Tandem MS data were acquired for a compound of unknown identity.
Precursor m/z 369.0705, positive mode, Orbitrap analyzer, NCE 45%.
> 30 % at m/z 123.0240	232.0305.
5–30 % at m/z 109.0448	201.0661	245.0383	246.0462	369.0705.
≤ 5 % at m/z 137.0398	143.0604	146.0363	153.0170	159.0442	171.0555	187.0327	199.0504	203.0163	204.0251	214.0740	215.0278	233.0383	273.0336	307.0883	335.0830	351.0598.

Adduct [M+H]+ -> M = 369.0705 - 1.0073 = 368.0632 Da
There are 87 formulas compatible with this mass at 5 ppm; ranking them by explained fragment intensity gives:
C19H13FN2O3S +0.4 ppm, 100%
C12H13FN8OS2 -1.5 ppm, 100%
C11H9FN8O6 +0.9 ppm, 98%
Although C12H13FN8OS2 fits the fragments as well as C19H13FN2O3S does, the formula is C19H13FN2O3S (+0.4 ppm, RDBE 14).
Main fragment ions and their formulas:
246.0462 C12H10N2O2S+, loss of C7H4FO
245.0383 C12H9N2O2S+, loss of C7H5FO
201.0661 C11H9N2O2+, loss of C8H5FOS
123.0240 C7H4FO+, loss of C12H10N2O2S
109.0448 C7H6F+, loss of C12H8N2O3S; fluorobenzyl
Structure: O=C(CSc1ccc(-c2ccc3c(c2)OCO3)nn1)c1ccc(F)cc1 (C19H13FN2O3S).
